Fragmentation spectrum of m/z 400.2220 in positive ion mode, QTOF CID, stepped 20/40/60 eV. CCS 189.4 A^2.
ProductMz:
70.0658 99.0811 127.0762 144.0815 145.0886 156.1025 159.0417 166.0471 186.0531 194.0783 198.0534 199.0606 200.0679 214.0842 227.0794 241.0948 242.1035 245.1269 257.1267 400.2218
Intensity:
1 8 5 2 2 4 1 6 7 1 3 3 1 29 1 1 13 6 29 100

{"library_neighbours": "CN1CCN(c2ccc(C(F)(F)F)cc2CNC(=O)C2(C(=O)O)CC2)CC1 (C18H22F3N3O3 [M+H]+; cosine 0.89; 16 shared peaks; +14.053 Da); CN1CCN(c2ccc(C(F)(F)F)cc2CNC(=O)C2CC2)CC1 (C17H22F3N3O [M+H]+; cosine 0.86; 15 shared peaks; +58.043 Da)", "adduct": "[M+H]+", "formula": "C20H28F3N3O2", "smiles": "COCC1(C(=O)NCc2cc(C(F)(F)F)ccc2N2CCN(C)CC2)CCC1", "name": "1-(methoxymethyl)-N-{[2-(4-methylpiperazin-1-yl)-5-(trifluoromethyl)phenyl]methyl}cyclobutane-1-carboxamide"}
